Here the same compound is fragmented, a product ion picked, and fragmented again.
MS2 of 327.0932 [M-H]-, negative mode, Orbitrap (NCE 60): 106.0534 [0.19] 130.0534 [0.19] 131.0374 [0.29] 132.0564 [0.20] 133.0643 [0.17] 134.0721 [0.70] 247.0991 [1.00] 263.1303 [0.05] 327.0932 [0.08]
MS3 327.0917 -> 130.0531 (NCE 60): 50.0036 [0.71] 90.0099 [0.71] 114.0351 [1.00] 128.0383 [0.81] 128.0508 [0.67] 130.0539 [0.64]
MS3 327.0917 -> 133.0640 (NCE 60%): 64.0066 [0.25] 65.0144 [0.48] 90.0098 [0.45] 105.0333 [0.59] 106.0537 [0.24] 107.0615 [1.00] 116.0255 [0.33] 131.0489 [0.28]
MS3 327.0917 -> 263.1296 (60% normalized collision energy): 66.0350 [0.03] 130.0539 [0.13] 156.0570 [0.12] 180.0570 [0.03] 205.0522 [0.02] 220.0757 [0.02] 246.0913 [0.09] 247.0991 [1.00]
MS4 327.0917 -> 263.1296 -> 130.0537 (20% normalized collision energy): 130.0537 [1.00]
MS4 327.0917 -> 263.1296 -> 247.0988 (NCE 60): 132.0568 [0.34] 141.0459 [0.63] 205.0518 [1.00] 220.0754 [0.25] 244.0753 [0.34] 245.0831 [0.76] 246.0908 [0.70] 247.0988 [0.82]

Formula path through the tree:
C16H15N4O2S- -(C9H8NO2S)-> C7H7N3-
formula: C16H16N4O2S
name: N-(2-cyclopropylpyrimidin-5-yl)-1-methyl-1H-indole-7-sulfonamide
smiles: Cn1ccc2cccc(S(=O)(=O)Nc3cnc(C4CC4)nc3)c21
